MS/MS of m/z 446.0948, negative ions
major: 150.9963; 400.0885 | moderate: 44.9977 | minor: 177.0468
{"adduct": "[M+HCOO]-", "formula": "C20H20ClN3O2S", "precursor_ion": "C21H21ClN3O4S-", "smiles": "c1csc2c(=O)n(CCNC(=O)C3(c4ccc(Cl)cc4)CCCC3)cnc12", "instrument": "Orbitrap ID-X", "collision_energy": "20% (normalized)"}
